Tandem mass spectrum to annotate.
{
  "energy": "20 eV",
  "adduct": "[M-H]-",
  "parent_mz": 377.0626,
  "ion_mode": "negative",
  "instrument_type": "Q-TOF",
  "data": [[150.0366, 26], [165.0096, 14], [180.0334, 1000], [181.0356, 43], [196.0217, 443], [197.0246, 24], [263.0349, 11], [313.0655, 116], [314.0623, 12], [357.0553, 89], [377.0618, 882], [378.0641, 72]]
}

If [M-H]- is correct, the neutral compound is 377.0626 + 1.0073 = 378.0699 Da.
Accurate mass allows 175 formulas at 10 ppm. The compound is C17H13ClF2N4O2 (+1.0 ppm, 12 rings plus double bonds).
With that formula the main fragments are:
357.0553 C17H11ClFN4O2-, loss of hydrogen fluoride (FH)
313.0655 C16H11ClFN4-, loss of CHFO2
196.0217 C9H4F2NO2-, loss of C8H8ClN3
180.0334 C8H7ClN3-, loss of C9H5F2NO2
Record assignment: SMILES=Cn1c(NC(=O)CNC(=O)c2ccc(F)cc2F)nc2cc(Cl)ccc21; formula=C17H13ClF2N4O2
